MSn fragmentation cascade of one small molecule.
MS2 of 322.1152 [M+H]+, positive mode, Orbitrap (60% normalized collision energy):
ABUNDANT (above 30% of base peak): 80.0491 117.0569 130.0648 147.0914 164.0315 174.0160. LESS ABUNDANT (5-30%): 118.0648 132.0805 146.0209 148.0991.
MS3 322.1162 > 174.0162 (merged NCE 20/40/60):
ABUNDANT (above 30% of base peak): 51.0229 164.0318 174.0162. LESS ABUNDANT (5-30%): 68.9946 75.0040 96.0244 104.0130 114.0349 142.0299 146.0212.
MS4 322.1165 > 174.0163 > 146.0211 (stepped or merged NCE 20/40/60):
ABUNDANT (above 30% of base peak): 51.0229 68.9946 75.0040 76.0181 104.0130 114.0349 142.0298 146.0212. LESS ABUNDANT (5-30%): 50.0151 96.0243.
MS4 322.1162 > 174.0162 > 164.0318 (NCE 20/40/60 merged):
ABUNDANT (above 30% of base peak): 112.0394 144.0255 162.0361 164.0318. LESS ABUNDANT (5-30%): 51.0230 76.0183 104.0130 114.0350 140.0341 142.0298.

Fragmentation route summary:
C16H15F3N3O+ -(C9H12N2)-> C7H3F3NO+ -(CO)-> C6H3F3N+
Give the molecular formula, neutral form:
C16H14F3N3O
Structure, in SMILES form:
O=C(c1ccc(C(F)(F)F)nc1)N1CCCC1c1cccnc1
